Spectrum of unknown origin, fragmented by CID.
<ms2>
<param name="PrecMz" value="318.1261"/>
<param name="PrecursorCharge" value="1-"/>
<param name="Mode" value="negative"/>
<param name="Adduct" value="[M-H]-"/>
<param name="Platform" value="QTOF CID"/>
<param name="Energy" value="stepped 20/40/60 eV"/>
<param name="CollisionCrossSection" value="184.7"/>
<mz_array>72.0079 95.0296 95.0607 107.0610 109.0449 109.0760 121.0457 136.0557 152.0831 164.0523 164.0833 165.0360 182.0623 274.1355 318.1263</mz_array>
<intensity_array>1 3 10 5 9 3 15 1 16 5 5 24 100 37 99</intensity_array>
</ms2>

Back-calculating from [M-H]-, 318.1261 + 1.0073 yields a neutral mass of 319.1334 Da.
formula_candidates=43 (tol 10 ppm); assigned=C16H18FN3O3; error=+0.5 ppm; rdbe=9
Top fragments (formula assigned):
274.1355 C15H17FN3O-, loss of carbon dioxide (CO2)
182.0623 C9H9FNO2-, loss of C7H8N2O
165.0360 C9H6FO2-, loss of C7H11N3O
164.0523 C9H7FNO-, loss of C7H10N2O2
152.0831 C7H10N3O-, loss of C9H7FO2
121.0457 C8H6F-, loss of C8H11N3O3
109.0449 C7H6F-, loss of C9H11N3O3
107.0610 C6H7N2-, loss of C10H10FNO3
95.0607 C5H7N2-, loss of C11H10FNO3
Structural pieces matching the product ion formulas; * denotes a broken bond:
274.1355 *C(Cc1ccc(F)cc1)NC(=O)Cn1nc(C)cc1C
182.0623 *NC(Cc1ccc(F)cc1)C(=O)O
165.0360 *C(Cc1ccc(F)cc1)C(=O)O
152.0831 *NC(=O)Cn1nc(C)cc1C
Output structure O=C(Cn1nc(C)cc1C)NC(Cc1ccc(F)cc1)C(=O)O, formula C16H18FN3O3.
